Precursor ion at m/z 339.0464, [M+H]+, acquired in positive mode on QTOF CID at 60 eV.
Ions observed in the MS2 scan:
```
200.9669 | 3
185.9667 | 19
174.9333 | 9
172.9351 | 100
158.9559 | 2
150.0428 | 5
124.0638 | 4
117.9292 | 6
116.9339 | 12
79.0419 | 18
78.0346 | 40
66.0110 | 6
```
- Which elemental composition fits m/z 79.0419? C5H5N+
- Formula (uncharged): C13H15BrN4O2
- rdbe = 8
- What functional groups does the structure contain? amide, methoxy, pyridine, pyrazole, aryl bromide
- 2D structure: CCn1ncc(Br)c1C(=O)N(C)c1ncccc1OC
